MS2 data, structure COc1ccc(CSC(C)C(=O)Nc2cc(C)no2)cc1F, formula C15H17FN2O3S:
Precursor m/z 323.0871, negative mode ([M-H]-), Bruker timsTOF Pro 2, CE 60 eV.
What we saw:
moz: 97.0414, y: 92; moz: 154.9972, y: 100, id: C7H4FOS-; moz: 156.0050, y: 4, id: C7H5FOS-
